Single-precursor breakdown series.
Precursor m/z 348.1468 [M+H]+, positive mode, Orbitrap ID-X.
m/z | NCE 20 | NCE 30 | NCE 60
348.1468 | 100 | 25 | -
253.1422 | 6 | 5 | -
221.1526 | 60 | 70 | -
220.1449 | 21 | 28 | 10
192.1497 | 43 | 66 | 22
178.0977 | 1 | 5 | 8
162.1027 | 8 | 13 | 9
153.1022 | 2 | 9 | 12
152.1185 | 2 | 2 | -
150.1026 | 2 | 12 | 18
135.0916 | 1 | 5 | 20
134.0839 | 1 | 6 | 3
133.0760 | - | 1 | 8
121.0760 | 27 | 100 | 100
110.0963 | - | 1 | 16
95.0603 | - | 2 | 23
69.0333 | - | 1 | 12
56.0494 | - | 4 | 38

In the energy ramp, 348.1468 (C18H23ClN3O2+) starts as the base peak and 121.0760 (C7H9N2+) ends as it.
- Assign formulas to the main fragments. 220.1449 C12H18N3O+, 192.1497 C11H18N3+, 162.1027 C9H12N3+, 150.1026 C8H12N3+, 135.0916 C8H11N2+, 121.0760 C7H9N2+, 110.0963 C7H12N+, 95.0603 C5H7N2+
- Candidate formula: C18H22ClN3O2
- Candidate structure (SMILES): Cc1cnn(CC2CN(C(=O)C(C)(C)Oc3ccc(Cl)cc3)C2)c1
